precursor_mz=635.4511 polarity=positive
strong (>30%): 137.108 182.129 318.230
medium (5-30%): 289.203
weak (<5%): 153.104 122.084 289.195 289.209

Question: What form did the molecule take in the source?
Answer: [2M+H]+
Question: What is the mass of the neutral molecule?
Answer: 317.2216
Question: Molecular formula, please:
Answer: C17H27N5O
Question: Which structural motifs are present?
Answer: secondary amine, pyrazole
Question: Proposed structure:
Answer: n1[nH]cc(CNCC2CCOC2c2ccnn2C)c1C(C)(C)C
Question: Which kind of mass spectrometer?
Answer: Bruker timsTOF Pro 2
Question: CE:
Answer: 40 eV
Question: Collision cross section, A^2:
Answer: 249.6
